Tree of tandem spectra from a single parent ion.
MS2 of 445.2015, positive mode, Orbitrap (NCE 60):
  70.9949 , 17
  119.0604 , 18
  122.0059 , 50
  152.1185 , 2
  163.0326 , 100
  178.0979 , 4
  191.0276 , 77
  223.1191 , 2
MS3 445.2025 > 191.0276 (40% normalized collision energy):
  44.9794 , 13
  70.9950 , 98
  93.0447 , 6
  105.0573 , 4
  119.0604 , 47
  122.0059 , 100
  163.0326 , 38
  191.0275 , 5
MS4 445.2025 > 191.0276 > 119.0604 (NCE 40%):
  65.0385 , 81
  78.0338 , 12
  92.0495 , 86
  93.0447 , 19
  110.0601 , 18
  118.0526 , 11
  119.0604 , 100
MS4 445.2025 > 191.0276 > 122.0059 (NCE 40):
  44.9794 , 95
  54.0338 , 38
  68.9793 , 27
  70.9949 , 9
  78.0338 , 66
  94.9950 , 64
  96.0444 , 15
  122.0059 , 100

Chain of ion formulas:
C21H29N6O3S+ -(C12H22N4O2)-> C9H7N2OS+
Identify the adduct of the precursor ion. [M+H]+. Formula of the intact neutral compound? C21H28N6O3S. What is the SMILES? CCn1c(C2CCN(C(=O)c3sc(-n4cccc4)nc3C)CC2)nn(CCOC)c1=O.
